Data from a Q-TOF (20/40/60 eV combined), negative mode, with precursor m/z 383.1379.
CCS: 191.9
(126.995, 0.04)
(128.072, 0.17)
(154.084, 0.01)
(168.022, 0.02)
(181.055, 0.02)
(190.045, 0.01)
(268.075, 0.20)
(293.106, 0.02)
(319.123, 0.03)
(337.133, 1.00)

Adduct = [M+HCOO]-
Formula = C17H23ClN2O3
Neutral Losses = CH2O2 (formic acid from the adduct) to 337.133
Smiles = C1COCCN1c1ccc(Cl)cc1CNC(=O)C1CCOCC1
